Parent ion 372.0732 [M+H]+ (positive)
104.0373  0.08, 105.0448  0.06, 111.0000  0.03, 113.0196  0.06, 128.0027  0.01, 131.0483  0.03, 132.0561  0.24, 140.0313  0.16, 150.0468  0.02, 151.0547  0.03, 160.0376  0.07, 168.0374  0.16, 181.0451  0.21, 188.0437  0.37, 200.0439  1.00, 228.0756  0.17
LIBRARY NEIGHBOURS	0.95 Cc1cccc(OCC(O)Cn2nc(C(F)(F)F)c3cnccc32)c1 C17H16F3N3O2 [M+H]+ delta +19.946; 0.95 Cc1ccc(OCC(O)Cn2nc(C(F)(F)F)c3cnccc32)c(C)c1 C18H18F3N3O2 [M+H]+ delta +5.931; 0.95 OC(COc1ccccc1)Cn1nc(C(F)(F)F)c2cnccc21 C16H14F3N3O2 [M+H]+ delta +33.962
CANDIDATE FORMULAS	C17H11F2N5OS (+1.8 ppm), C16H13ClF3N3O2 (+2.9 ppm), C10H14F5NO8 (+5.3 ppm), C19H14FNO4S (+8.5 ppm); 143 CHNOPSFCl formulas within 10 ppm
FORMULA	C16H13ClF3N3O2
FRAGMENTS	200.0439 C8H5F3N3+, 188.0437 C7H5F3N3+, 132.0561 C7H6N3+, 131.0483 C9H7O+
GROUPS	alcohol, benzene ring, pyridine, pyrazole, trifluoromethyl, aryl chloride
SMILES	c1cc(OCC(O)Cn2nc(C(F)(F)F)c3cnccc32)ccc1Cl
INSTRUMENT	Bruker timsTOF Pro 2
COLLISION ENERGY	60 eV
CCS	184.5
